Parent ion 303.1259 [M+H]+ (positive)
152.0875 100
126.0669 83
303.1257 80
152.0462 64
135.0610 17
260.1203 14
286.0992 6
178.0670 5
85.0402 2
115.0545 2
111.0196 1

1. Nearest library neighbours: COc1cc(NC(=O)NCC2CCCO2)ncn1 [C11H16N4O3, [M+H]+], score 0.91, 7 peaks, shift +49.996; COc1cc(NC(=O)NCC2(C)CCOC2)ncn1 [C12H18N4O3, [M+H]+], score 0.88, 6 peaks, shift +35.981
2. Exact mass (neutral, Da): 302.1179
3. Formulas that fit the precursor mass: C16H19N2O2P (+0.7 ppm), C15H15FN4O2 (+2.4 ppm), C12H25ClFO3P (-9.1 ppm); 42 CHNOPSFCl formulas within 10 ppm
4. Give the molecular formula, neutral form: C15H15FN4O2
5. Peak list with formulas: 286.0992 C15H13FN3O2+, 178.0670 C10H9FNO+, 152.0875 C9H11FN+, 152.0462 C6H6N3O2+, 135.0610 C9H8F+
6. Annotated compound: 3-[1-(2-fluorophenyl)cyclopropyl]-1-(6-methoxypyrimidin-4-yl)urea
7. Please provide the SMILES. COc1cc(NC(=O)NC2(c3ccccc3F)CC2)ncn1
8. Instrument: Bruker timsTOF Pro 2
9. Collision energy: 20 eV
10. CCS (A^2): 166.2
